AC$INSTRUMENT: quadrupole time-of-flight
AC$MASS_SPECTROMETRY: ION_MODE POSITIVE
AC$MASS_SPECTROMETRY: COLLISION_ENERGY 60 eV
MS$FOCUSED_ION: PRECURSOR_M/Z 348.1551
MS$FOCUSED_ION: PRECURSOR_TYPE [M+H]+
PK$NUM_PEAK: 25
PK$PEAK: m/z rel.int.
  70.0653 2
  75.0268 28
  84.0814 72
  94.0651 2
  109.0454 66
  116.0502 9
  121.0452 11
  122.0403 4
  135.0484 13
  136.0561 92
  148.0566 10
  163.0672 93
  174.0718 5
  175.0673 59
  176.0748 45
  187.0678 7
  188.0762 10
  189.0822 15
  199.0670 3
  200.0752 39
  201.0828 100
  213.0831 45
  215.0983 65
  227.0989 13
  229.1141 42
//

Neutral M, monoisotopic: 347.1468
Neutral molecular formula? C18H22FN3OS
Which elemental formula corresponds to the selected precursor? C18H23FN3OS+
Which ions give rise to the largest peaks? 201.0828 C12H10FN2+; 163.0672 C9H8FN2+; 84.0814 C5H10N+
Diagnostic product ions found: 109.0454 = fluorobenzyl; 84.0814 = tetrahydropyridinium (piperidine type)
Top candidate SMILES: CSC(C)C(=O)N1CCCCC1c1ncc(-c2cccc(F)c2)[nH]1
